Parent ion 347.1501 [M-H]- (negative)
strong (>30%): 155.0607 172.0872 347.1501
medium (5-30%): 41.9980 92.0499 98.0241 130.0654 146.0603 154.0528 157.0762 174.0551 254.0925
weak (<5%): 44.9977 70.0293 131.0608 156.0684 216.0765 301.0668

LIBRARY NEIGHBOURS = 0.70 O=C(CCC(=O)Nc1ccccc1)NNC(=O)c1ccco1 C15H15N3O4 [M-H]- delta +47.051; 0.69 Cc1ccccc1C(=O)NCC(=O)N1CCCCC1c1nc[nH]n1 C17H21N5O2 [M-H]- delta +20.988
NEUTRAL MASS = 348.1586
FORMULA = C20H20N4O2
FRAGMENTS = 254.0925 C14H12N3O2-, 172.0872 C10H10N3-, 155.0607 C10H7N2-, 98.0241 C4H4NO2-, 92.0499 C6H6N-
SMILES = Cc1[nH]c2ccccc2c1C=NNC(=O)CCC(=O)Nc1ccccc1
INSTRUMENT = Orbitrap ID-X
COLLISION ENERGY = merged NCE 20/30/60
